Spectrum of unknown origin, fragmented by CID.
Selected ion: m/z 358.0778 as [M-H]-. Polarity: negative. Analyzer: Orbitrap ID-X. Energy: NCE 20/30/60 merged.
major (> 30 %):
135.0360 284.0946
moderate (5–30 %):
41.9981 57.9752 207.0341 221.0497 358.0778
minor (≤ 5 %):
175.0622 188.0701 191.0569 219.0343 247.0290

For [M-H]- the neutral molecule weighs 358.0778 + 1.0073 = 359.0851.
Formula: C16H14FN5O2S, -0.4 ppm, RDBE 12 (one of 53 candidates at 5 ppm).
Product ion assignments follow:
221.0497 C9H9N4OS-, loss of C7H4FNO
207.0341 C8H7N4OS-, loss of C8H6FNO
57.9752 CNS-, loss of C15H13FN4O2
41.9981 CNO-, loss of C15H13FN4OS; cyanate
The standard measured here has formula C16H14FN5O2S and structure Cc1nc2nc(SCC(=O)Nc3ccc(F)cc3)[nH]c(=O)c2nc1C.
